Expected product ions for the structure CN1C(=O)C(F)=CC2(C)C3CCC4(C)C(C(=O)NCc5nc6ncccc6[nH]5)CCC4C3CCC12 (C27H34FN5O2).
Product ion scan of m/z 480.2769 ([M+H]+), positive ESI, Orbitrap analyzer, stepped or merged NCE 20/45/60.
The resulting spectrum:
```text
128.0706|100
149.0825|49 C7H9N4+
84.0809|45 C5H10N+
132.0559|40 C7H6N3+
311.0820|15
56.0496|12 C3H6N+
140.0509|10 C7H7FNO+
480.2788|9 C27H35FN5O2+
150.0665|7
154.0666|6 C8H9FNO+
279.0555|6
170.1179|4
```
